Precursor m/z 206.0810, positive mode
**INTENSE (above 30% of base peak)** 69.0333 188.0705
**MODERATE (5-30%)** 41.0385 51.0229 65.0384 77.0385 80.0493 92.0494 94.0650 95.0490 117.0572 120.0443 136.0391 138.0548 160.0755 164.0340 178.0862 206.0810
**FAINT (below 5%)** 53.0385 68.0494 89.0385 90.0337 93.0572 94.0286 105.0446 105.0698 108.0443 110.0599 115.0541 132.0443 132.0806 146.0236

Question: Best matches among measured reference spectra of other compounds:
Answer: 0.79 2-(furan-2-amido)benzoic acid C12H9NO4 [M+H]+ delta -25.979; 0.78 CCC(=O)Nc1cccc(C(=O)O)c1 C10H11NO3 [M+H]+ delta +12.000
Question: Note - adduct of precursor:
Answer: [M+H]+
Question: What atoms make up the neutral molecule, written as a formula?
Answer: C11H11NO3
Question: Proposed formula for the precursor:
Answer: C11H12NO3+
Question: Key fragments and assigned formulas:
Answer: 188.0705 C11H10NO2+; 164.0340 C8H6NO3+; 136.0391 C7H6NO2+; 120.0443 C7H6NO+; 95.0490 C6H7O+; 94.0650 C6H8N+; 69.0333 C4H5O+; 41.0385 C3H5+
Question: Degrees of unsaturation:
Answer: 7
Question: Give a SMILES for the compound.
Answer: O=C(O)c1cccc(NC(=O)C2CC2)c1
Question: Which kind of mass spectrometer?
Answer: Orbitrap ID-X, MSn scans merged into one pseudo-MS2
Question: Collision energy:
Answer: merged NCE 20/30/40/60
